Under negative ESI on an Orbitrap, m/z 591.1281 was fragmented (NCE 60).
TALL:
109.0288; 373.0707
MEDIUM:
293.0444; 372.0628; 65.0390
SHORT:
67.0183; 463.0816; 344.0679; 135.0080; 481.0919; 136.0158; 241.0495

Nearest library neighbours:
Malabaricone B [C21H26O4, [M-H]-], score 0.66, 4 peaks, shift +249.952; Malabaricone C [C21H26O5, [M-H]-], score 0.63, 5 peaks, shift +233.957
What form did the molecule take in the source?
[M-H]-
Deduce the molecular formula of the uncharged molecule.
C34H24O10
Give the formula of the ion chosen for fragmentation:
C34H23O10-
Exam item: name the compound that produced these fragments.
Mulberrofuran q
Proposed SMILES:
c1cc(O)cc(O)c1C12Oc3cc(-c4cc5ccc(O)cc5o4)cc(O)c3C3C(=O)C4(C)CC(c5ccc(O)cc5O4)C31O2
From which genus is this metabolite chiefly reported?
Morus
